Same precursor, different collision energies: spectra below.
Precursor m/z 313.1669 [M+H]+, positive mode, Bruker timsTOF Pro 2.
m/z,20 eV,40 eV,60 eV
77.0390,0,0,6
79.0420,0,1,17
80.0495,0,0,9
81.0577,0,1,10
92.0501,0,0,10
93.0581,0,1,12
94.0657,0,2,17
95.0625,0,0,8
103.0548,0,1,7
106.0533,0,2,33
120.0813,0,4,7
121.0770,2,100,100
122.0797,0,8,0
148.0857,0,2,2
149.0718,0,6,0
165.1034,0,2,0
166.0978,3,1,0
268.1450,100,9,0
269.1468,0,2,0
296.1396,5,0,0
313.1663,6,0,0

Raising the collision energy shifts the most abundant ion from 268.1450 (C16H18N3O+) to 121.0770 (C7H9N2+).
{"fragments": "268.1450 C16H18N3O+; 121.0770 C7H9N2+; 106.0533 C6H6N2+; 79.0420 C5H5N+", "formula": "C17H20N4O2", "name": "2-{[4-(dimethylamino)pyridin-2-yl]formamido}-2-phenylpropanamide", "smiles": "CN(C)c1ccnc(C(=O)NC(C)(C(N)=O)c2ccccc2)c1"}
